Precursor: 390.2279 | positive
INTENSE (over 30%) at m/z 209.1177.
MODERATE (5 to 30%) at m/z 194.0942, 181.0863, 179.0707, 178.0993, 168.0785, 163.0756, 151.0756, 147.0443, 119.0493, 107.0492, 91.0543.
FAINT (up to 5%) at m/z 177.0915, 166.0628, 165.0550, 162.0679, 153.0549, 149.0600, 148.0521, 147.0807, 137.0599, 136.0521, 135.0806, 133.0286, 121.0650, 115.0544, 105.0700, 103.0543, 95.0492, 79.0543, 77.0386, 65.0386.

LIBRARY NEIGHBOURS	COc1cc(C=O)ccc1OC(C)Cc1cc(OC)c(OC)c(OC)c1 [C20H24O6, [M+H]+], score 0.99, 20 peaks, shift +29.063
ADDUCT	[M+NH4]+
FORMULA	C22H28O5
FRAGMENTS	209.1177 C12H17O3+, 194.0942 C11H14O3+, 181.0863 C10H13O3+, 178.0993 C11H14O2+, 91.0543 C7H7+
DIAGNOSTIC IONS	107.0492 = hydroxybenzyl, 91.0543 = benzyl/tropylium
RDBE	9
SMILES	C=CCc1ccc(OC(C)Cc2cc(OC)c(OC)c(OC)c2)c(OC)c1
INSTRUMENT	Orbitrap ID-X, MSn scans merged into one pseudo-MS2
COLLISION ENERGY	stepped or merged NCE 15/20/40/60
